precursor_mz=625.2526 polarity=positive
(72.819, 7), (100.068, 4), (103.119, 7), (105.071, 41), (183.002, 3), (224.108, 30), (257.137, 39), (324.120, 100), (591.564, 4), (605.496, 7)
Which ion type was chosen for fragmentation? [2M+Na]+
So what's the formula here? C17H19NO4
Identify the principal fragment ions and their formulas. 324.120 C17H19NNaO4+; 224.108 C15H14NO+; 105.071 C8H9+
Substructures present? carboxylic acid; amide; benzene ring; pyrrolidine
Annotated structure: O=C(C1Cc2ccccc21)N1CC2COCCC2(C(=O)O)C1
Which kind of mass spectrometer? Bruker timsTOF Pro 2
Which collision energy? 60 eV
Collision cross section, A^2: 286.1
